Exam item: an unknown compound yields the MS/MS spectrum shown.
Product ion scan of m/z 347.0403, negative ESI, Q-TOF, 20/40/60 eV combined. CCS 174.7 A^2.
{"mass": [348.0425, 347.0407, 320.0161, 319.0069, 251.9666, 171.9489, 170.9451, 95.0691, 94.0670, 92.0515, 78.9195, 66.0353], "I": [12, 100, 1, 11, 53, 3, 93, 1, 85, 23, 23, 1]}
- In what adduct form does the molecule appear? [M-H]-
- What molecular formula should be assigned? C16H17BrN2O2
- Connectivity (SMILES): N#CC1(C(=O)NC2CCOc3c(Br)cccc32)CCCC1
